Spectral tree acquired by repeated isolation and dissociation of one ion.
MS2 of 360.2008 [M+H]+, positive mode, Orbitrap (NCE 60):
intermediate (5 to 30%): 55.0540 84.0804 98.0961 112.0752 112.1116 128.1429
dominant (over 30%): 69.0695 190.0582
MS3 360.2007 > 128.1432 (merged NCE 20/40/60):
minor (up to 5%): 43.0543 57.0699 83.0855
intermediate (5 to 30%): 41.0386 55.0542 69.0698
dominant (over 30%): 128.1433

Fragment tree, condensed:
C16H25F3N5O+ -(C8H7F3N4O)-> C8H18N+
Formula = C16H24F3N5O
Smiles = CC1(C)CCCN(C(=O)NCCNc2nccc(C(F)(F)F)n2)CC1
